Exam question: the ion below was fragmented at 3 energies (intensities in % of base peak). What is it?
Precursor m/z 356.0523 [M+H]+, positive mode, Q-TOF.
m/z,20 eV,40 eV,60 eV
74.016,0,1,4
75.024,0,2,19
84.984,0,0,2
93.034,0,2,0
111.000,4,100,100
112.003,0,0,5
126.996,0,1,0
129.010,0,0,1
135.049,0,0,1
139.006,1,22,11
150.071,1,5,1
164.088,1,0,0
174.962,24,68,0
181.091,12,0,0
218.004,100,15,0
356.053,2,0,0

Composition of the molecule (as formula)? C16H15ClFNO3S. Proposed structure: O=S(=O)(c1ccccc1Cl)N1CCOCC1c1cccc(F)c1.
